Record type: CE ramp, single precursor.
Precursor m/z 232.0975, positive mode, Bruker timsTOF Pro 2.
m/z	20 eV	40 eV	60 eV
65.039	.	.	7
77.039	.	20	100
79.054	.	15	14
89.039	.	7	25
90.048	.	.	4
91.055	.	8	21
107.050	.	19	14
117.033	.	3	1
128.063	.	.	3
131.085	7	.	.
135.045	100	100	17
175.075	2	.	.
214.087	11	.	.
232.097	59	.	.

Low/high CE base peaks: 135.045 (C8H7O2+) / 77.039 (C6H5+).
What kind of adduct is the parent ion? [M+H-CH3OH]+. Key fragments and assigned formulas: 214.087 C13H12NO2+, 135.045 C8H7O2+, 107.050 C7H7O+, 91.055 C7H7+, 89.039 C7H5+, 79.054 C6H7+, 77.039 C6H5+. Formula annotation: C14H17NO4. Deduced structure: COC(C(=O)NCc1cccc(C(=O)O)c1)C1CC1.
